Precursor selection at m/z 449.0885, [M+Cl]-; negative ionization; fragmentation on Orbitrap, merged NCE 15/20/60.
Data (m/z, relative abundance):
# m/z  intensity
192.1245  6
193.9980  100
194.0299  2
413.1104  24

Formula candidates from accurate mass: C19H21ClF6O (+1.4 ppm), C17H18ClF3N6O (+2.0 ppm), C18H26Cl2F2O4 (+3.6 ppm); 110 CHNOPSFCl formulas within 5 ppm. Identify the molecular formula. C17H18ClF3N6O. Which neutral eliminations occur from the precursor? ClH (hydrogen chloride) to 413.1104. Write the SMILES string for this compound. CN1CCN(c2ncc(NC(=O)Nc3ccc(Cl)c(C(F)(F)F)c3)cn2)CC1.
